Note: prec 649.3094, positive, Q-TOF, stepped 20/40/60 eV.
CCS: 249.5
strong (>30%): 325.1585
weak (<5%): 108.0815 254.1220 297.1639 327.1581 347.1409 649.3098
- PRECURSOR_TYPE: [2M+H]+
- Which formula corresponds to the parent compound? C16H24N2O3S
- Does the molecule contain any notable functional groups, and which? amide, sulfone, secondary amine, benzene ring
- Propose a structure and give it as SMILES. C1(S(=O)(=O)Cc2cccc(NC(=O)CNC)c2)CCCCC1
